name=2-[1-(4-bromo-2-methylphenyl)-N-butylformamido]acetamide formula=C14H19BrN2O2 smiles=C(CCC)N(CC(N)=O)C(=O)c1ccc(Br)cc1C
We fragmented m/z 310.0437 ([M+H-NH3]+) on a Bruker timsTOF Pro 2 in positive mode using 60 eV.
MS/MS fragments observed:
strong (>30%): 89.0394 90.0474 168.9652
medium (5-30%): 102.0475 128.0499 129.0580 196.9607
CCS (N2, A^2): 168.9
